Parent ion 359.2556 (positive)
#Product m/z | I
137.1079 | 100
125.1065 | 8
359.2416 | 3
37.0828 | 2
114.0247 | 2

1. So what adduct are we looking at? [M+H]+
2. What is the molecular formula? C19H30N6O
3. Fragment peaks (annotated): 137.1079 C8H13N2+, 125.1065 C7H13N2+
4. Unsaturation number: 8
5. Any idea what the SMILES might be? C1(=O)CCC(CNCc2c(C)nn(CC)c2C)C(c2cnn(C)c2)N1C
6. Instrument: Bruker timsTOF Pro 2
7. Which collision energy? 20/40/60 eV combined
8. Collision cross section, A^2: 252.3
